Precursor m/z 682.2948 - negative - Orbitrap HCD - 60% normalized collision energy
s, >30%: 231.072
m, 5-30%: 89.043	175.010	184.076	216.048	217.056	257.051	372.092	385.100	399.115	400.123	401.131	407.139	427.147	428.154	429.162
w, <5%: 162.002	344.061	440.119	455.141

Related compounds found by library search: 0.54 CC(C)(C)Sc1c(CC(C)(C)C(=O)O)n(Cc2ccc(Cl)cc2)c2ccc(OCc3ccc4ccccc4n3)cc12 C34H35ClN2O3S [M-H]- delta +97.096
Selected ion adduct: [M+HCOO]-
Formula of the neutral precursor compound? C38H43N3O4S
State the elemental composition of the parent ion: C39H44N3O6S-
Can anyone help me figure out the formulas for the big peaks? 429.162 C29H21N2O2-; 427.147 C29H19N2O2-; 184.076 C12H10NO-; 89.043 C4H9S-
Classification: Pyridines and derivatives / Phenylpyridines
Propose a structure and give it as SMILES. CC(C)(C)Sc1c(CC(C)(C)C(=O)O)n(Cc2ccc(-c3ccc(OCC)nc3)cc2)c2ccc(OCc3ccc(C)cn3)cc12
Name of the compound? Fiboflapon
